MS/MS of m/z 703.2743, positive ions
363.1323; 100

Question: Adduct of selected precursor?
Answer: [2M+Na]+
Question: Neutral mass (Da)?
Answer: 340.1423
Question: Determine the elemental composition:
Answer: C19H20N2O4
Question: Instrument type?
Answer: Bruker timsTOF Pro 2
Question: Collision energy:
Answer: 20 eV
Question: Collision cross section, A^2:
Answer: 249.7
